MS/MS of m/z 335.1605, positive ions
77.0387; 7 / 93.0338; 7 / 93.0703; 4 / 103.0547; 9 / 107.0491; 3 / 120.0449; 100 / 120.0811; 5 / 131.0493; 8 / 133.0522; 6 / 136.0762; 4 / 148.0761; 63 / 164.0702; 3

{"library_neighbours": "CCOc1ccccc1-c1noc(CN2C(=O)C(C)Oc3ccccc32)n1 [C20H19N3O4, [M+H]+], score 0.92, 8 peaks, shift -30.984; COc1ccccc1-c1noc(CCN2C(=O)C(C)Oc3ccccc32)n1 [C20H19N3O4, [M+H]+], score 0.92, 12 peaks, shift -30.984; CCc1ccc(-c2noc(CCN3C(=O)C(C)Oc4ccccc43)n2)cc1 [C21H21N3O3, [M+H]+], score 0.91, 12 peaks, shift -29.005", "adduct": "[M+H]+", "neutral_mass": "334.1529", "formula": "C17H22N2O5", "precursor_ion": "C17H23N2O5+", "fragments": "148.0761 C9H10NO+, 131.0493 C9H7O+, 120.0449 C7H6NO+, 103.0547 C8H7+, 93.0338 C6H5O+", "groups": "carboxylic acid, amide, lactam, benzene ring", "smiles": "CC1Oc2ccccc2N(CCC(=O)NC(C(=O)O)C(C)C)C1=O", "instrument": "Bruker timsTOF Pro 2", "collision_energy": "60 eV", "ccs": "180.7"}
